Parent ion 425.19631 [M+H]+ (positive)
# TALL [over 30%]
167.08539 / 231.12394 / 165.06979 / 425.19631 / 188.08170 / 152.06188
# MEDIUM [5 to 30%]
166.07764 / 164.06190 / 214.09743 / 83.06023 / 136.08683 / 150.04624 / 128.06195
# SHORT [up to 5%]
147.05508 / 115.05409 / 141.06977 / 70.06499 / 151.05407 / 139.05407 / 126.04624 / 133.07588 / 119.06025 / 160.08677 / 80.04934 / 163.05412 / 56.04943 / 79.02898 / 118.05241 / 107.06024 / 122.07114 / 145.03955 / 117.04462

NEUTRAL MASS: 424.1899
FORMULA: C26H24N4O2
SMILES: O=C(C(c1ccccc1)c1ccccc1)N1CCN(c2ccc(-c3ccco3)nn2)CC1
INSTRUMENT: Orbitrap ID-X, MSn scans merged into one pseudo-MS2
COLLISION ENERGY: stepped or merged NCE 20/40/45/60
